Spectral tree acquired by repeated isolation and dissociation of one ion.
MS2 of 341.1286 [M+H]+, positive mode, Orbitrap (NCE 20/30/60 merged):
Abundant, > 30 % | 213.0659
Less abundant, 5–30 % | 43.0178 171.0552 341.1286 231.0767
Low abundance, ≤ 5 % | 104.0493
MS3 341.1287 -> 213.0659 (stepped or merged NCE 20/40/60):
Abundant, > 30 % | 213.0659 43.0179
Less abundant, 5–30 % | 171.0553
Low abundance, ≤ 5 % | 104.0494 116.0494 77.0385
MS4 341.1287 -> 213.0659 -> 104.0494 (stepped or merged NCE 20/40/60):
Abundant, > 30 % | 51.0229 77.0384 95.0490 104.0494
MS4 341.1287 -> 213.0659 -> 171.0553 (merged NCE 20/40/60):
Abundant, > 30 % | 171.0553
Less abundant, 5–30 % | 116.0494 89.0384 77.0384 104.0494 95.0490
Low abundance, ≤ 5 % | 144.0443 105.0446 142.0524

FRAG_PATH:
C22H17N2O2+ -(C10H8)-> C12H9N2O2+ -(C2H2O)-> C10H7N2O+
Composition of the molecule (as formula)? C22H16N2O2. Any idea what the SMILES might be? CC(=O)c1nn(-c2ccccc2)cc1C(=O)c1cccc2ccccc12.
